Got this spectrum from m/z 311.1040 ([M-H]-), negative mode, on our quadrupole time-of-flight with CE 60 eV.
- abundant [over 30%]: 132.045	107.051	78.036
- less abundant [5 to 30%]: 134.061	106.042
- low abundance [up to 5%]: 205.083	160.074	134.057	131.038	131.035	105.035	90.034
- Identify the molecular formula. C17H16N2O4
- What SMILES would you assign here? Cc1cccc2c1OCCC2NC(=O)c1cccc(C(=O)O)n1
